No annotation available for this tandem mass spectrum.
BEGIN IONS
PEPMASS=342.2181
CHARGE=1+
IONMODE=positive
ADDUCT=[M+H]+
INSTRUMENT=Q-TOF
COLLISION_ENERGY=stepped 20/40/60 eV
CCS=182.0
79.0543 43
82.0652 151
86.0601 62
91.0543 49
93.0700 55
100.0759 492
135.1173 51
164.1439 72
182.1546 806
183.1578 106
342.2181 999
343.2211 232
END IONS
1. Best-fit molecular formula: C20H27N3O2
2. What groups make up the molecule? amide; alcohol; tertiary amine; nitrile; benzene ring; pyrrolidine
3. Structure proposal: c1(C#N)ccccc1NC(=O)CCN1CC(O)CC1C1CCCCC1
